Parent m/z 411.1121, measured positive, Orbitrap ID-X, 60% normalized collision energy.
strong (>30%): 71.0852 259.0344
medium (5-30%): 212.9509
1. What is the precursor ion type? [M+H]+
2. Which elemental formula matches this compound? C21H24Cl2O4
3. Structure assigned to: spirodiclofen
4. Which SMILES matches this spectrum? C1(=O)OC2(CCCCC2)C(OC(=O)C(C)(C)CC)=C1c1ccc(Cl)cc1Cl
